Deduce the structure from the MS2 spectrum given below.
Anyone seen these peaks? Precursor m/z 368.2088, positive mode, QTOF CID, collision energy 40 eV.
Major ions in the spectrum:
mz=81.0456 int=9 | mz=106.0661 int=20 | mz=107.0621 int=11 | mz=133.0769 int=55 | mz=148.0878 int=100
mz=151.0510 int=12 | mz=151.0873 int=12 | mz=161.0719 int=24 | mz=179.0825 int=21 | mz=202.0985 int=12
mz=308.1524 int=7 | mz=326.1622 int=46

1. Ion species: [M+H]+
2. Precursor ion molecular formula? C20H26N5O2+
3. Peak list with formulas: 326.1622 C17H20N5O2+, 202.0985 C11H12N3O+, 148.0878 C8H10N3+, 133.0769 C8H9N2+, 106.0661 C7H8N+
4. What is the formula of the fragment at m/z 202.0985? C11H12N3O+
5. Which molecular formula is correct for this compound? C20H25N5O2
6. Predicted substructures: pyridine, pyrazole
7. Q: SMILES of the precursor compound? Cc1ccc(-c2noc(C3CCCOC3c3ccnn3C(C)C)n2)nc1C
8. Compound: 2,3-dimethyl-6-{5-[(2R,3R)-2-[1-(propan-2-yl)-1H-pyrazol-5-yl]oxan-3-yl]-1,2,4-oxadiazol-3-yl}pyridine
